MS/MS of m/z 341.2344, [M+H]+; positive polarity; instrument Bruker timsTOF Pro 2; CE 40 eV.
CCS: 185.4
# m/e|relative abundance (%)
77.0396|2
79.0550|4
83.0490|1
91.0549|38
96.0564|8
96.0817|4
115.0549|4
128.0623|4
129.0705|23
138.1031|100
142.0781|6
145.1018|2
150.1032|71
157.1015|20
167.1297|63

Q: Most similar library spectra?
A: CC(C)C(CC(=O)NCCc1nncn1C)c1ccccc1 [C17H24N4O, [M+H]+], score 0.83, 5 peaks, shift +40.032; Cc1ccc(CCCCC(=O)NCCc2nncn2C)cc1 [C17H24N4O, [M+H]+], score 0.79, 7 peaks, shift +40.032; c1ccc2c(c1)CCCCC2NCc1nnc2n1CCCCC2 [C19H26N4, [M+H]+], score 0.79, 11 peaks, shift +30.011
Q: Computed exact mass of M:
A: 340.2263
Q: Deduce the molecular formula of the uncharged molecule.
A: C20H28N4O
Q: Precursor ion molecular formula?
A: C20H29N4O+
Q: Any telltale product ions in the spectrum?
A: 91.0549 = benzyl/tropylium
Q: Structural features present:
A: alcohol; secondary amine; benzene ring
Q: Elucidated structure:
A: OCC1(C(NCc2nnc3n2CCCCC3)c2ccccc2)CCC1
